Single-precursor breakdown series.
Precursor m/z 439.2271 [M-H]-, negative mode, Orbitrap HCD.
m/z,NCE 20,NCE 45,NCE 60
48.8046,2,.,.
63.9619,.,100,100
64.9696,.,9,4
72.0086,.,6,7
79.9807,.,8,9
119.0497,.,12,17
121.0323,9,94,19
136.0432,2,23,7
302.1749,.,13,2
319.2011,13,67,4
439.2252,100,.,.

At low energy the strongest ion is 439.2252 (C22H35N2O5S-), but at high energy 63.9619 (O2S-) outgrows it.
Question: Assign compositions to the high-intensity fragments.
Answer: 319.2011 C18H27N2O3-, 302.1749 C18H24NO3-, 136.0432 C4H10NO2S-, 121.0323 C4H9O2S-, 119.0497 C8H7O-, 63.9619 O2S-
Question: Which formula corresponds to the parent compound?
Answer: C22H36N2O5S
Question: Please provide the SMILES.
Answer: O=S(=O)(CCCC)NC(Cc1ccc(OCCCCC2CCNCC2)cc1)C(=O)O
Question: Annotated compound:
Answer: tirofiban
